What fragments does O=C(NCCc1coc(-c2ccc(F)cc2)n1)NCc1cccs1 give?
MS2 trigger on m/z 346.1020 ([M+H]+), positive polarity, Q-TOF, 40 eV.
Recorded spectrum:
m/z,rel. int.
69.0338,3
97.0113,100
99.0072,5
121.0454,5
122.0407,20
123.0250,21
135.0615,33
148.0570,7
162.0723,15
178.0673,46
190.0669,17
233.0727,27
CCS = 177.7
